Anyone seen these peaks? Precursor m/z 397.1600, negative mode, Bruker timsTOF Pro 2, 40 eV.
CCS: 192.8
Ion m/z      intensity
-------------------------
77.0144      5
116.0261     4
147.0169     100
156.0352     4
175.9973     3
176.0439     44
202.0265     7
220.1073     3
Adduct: [M-H]-
Formula: C17H21F3N6O2
Fragments: 176.0439 C6H5F3N3-, 147.0169 C5H2F3N2-, 77.0144 C4HN2-
Smiles: CC(C)n1cc(C2OCCC2NC(=O)NCc2cnc(C(F)(F)F)nc2)cn1
